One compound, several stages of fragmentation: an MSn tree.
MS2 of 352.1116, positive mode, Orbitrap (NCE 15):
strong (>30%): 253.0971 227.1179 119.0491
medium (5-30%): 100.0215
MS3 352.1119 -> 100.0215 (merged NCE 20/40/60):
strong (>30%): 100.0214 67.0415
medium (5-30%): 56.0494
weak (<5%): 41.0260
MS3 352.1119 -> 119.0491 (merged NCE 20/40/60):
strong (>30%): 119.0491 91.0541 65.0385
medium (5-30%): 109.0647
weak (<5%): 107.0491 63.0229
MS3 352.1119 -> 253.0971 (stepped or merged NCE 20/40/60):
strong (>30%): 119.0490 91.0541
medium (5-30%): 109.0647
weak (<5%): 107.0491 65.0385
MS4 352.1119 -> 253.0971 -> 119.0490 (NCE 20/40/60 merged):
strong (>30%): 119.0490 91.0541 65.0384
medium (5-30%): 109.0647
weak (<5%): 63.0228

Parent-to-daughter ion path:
C19H18N3O2S+ -(C15H12N2O2)-> C4H6NS+
C19H18N3O2S+ -(C11H11N3OS)-> C8H7O+
C19H18N3O2S+ -(C4H5NS)-> C15H13N2O2+ -(C7H6N2O)-> C8H7O+
1. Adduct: [M+H]+
2. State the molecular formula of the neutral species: C19H17N3O2S
3. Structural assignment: Cc1ccccc1C(=O)Nc1ccccc1NC(=O)Nc1cccs1
